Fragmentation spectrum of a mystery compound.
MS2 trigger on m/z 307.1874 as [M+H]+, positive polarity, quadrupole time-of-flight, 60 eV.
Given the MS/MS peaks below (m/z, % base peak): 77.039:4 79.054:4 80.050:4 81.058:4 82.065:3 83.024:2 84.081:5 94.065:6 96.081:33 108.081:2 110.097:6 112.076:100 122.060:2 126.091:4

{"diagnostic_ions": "84.081 = tetrahydropyridinium (piperidine type)", "formula": "C14H22N6O2", "rdbe": "7", "groups": "alcohol, tertiary amine, piperidine", "smiles": "n1(CC)ncnc1CN1CCCC(O)(Cc2nc(C)no2)C1"}
